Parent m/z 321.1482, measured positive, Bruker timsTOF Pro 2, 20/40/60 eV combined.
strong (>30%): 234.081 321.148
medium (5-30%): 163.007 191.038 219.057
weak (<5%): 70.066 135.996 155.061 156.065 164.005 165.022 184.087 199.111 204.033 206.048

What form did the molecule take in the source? [M+H]+. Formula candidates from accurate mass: C13H24N2O5S (+1.0 ppm), C12H22FN4O3P (-1.3 ppm), C16H21ClN4O (+1.7 ppm), C10H23ClF2N4O3 (-5.5 ppm), C17H16N6O (+7.4 ppm); 43 CHNOPSFCl formulas within 10 ppm. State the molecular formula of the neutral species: C16H21ClN4O. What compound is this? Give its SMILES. CN(C)C(=O)CCN1CCN(c2ccc(C#N)cc2Cl)CC1. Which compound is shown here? 3-[4-(2-chloro-4-cyanophenyl)piperazin-1-yl]-N,N-dimethylpropanamide.
